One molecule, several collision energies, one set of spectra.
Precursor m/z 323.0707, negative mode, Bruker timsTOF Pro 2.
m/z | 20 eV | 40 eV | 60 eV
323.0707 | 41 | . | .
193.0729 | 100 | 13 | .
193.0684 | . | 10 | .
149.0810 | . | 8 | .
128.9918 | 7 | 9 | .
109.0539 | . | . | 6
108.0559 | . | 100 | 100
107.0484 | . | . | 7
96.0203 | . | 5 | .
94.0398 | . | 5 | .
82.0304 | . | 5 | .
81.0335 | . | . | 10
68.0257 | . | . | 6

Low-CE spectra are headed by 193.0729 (C8H9N4O2-); high-CE spectra are headed by 108.0559 (C5H6N3-).
Q: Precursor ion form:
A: [M-H]-
Q: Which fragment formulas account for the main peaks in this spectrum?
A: 193.0729 C8H9N4O2-, 108.0559 C5H6N3-
Q: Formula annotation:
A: C14H14ClFN4O2
Q: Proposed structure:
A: O=C(NCC1CCC(c2ncn[nH]2)O1)c1c(F)cccc1Cl
